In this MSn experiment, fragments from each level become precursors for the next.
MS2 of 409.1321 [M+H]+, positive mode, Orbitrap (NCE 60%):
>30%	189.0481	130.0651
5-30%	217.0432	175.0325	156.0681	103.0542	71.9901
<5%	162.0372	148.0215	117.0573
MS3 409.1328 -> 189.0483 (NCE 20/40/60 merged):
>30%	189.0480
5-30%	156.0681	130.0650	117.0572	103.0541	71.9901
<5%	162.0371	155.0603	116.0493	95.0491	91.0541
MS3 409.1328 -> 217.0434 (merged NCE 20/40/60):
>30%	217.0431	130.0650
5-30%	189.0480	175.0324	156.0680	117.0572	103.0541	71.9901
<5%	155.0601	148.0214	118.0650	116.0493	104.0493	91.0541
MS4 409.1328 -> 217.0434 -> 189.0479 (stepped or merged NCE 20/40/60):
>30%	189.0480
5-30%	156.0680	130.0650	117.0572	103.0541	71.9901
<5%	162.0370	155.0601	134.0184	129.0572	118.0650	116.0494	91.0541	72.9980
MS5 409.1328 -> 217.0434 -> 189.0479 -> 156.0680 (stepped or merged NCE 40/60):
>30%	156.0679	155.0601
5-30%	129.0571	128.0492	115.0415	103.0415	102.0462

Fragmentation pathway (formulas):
C21H21N4O3S+ -(C11H12N2O3)-> C10H9N2S+
C21H21N4O3S+ -(C10H12N2O2)-> C11H9N2OS+ -(CO)-> C10H9N2S+ -(HS)-> C10H8N2+
{"formula": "C21H20N4O3S", "smiles": "o1nc(-c2ccc(OCC)c(OC)c2)nc1CSc1nccn1-c1ccccc1"}
